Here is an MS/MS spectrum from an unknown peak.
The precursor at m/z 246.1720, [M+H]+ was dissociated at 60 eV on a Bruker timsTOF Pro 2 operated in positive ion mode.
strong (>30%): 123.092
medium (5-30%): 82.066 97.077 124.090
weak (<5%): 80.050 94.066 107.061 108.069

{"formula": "C13H19N5", "smiles": "c1nc(C)c(NCc2c(C)nn(C)c2C)nc1C"}
